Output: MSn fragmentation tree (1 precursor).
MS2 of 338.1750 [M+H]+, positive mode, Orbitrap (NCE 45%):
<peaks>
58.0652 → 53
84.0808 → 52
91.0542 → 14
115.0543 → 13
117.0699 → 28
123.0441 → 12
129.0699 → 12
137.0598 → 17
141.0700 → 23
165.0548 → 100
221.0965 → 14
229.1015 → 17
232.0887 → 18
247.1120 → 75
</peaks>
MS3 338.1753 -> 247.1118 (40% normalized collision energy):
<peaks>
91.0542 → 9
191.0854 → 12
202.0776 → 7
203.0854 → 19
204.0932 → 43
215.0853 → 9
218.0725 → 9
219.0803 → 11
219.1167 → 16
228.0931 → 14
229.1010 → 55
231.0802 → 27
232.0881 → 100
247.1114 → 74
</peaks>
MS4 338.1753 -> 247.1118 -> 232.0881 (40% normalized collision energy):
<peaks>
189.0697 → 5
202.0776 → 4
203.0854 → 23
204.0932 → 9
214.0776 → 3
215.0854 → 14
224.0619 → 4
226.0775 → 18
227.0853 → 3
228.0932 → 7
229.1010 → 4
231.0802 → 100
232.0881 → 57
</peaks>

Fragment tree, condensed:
C21H24NO3+ -(C3H9NO2)-> C18H15O+ -(CH3)-> C17H12O+
Assigned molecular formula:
C21H23NO3
Compound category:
Benzoxepines / Dibenzoxepines
Identify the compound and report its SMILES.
O1Cc2ccccc2C(=CCCN(C)C)c2cc(CC(=O)O)ccc21
Compound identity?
Olopatadine
